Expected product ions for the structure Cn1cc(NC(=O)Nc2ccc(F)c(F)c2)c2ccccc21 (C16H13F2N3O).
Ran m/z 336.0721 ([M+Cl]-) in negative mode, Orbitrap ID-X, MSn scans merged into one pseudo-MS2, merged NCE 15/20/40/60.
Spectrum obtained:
# mass/charge	abundance	Annotation
128.0316	100	C6H4F2N-
336.0709	21
300.0942	20	C16H12F2N3O-
88.0192	8	C6H2N-
108.0255	4	C6H3FN-
